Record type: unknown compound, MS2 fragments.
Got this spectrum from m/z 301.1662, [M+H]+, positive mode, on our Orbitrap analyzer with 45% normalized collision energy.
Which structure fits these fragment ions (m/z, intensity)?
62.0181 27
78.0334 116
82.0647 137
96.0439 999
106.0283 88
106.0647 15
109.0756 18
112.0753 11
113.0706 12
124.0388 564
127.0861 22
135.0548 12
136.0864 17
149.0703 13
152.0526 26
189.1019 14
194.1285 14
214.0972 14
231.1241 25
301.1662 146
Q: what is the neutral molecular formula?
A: C16H20N4O2
Q: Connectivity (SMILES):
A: CC(C)c1nnc(C2CCN(C(=O)c3ccccn3)CC2)o1
